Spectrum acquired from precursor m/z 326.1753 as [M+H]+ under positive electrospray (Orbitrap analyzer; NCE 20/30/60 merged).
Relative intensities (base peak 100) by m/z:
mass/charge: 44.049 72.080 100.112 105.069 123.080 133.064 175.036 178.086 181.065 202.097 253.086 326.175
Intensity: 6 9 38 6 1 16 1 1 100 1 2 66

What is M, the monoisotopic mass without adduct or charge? 325.1678. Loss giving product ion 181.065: C7H15NO2. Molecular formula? C20H23NO3. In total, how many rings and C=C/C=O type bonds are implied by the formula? 10. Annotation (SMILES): C(CN(CC)CC)OC(=O)C1c2ccccc2Oc2ccccc21.
